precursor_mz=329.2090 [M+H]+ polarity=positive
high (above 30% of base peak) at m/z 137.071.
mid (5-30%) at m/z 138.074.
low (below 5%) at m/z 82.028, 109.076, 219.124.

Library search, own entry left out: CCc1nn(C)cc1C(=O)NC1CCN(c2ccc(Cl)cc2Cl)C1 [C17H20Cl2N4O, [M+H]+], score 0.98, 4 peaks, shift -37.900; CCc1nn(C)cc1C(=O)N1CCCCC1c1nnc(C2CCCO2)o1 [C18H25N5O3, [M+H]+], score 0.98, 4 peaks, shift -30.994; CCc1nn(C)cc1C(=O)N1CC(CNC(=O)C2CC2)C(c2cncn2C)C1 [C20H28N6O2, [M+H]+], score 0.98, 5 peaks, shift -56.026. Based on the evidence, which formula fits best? C17H24N6O. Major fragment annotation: 137.071 C7H9N2O+; 109.076 C6H9N2+. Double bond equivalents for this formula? 9. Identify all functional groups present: amide; piperidine; pyrazole. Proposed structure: CCc1nn(C)cc1C(=O)N1CCCC(c2nncn2C2CC2)C1. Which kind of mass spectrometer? Bruker timsTOF Pro 2. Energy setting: 40 eV. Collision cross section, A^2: 180.2.
